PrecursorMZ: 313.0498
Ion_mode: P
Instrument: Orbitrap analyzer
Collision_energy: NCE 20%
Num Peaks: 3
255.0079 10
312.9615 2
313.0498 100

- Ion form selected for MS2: [M+H]+
- Exact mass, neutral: 312.0425
- Chemical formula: C13H16N2OS3
- MS2 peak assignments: 255.0079 C10H11N2S3+
- Functional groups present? thioether; thiophene; pyrimidine
- SMILES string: CSc1nc(SC)c2c3c(sc2n1)COC(C)(C)C3
